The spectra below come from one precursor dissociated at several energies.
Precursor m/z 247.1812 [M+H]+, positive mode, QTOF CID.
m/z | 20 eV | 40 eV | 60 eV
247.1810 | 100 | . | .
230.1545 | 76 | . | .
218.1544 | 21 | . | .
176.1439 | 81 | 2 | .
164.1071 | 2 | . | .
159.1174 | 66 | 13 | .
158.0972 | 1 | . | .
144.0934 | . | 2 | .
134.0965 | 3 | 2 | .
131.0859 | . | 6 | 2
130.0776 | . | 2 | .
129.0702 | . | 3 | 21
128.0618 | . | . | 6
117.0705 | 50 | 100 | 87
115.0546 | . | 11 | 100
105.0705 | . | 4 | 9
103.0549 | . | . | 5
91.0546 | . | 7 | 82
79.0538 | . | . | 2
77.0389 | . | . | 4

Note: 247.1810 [C15H23N2O+] is the top peak at low CE, replaced by 115.0546 [C9H7+] once the energy is high.
Base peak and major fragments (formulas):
230.1545 C15H20NO+; 218.1544 C14H20NO+; 176.1439 C12H18N+; 159.1174 C12H15+; 129.0702 C10H9+; 117.0705 C9H9+; 115.0546 C9H7+; 91.0546 C7H7+
Which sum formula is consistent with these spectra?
C15H22N2O
Structure, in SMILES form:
CCCC1c2ccccc2CCN1C(=O)CCN
Substance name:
3-amino-1-(1-propyl-1,2,3,4-tetrahydroisoquinolin-2-yl)propan-1-one
